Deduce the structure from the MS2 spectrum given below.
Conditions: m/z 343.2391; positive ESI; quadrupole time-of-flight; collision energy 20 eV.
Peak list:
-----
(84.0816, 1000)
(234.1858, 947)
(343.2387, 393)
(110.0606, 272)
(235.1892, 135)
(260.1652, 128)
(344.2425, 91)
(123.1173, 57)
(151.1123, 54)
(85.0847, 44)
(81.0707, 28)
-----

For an [M+H]+ ion, the uncharged species has mass 343.2391 - 1.0073 = 342.2318 Da.
20 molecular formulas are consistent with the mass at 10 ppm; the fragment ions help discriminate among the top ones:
C18H31FN2O3 -0.1 ppm, 86%
C21H30N2O2 +3.2 ppm, 90%
C18H34N2O2S -6.6 ppm, 86%
C14H27FN8O +7.7 ppm, 90%
Equal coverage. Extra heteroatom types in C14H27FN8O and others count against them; C21H30N2O2 stands (+3.2 ppm, RDBE 8).
Annotated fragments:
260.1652 C16H22NO2+, loss of C5H9N
234.1858 C15H24NO+, loss of C6H7NO
151.1123 C10H15O+, loss of C11H16N2O
123.1173 C9H15+, loss of C12H16N2O2
110.0606 C6H8NO+, loss of C15H23NO
84.0816 C5H10N+, loss of C16H21NO2; tetrahydropyridinium (piperidine type)
Each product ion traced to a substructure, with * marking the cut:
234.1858 *C1CCN(C(=O)C2CCC3(CCC3)CC2)CC1
151.1123 *C(=O)C1CCC2(CCC2)CC1
123.1173 *C1CCC2(CCC2)CC1
110.0606 *Oc1cc(C)ccn1
So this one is 4-methyl-2-[(1-{spiro[3.5]nonane-7-carbonyl}piperidin-4-yl)oxy]pyridine, C21H30N2O2, with SMILES Cc1ccnc(OC2CCN(C(=O)C3CCC4(CCC4)CC3)CC2)c1.
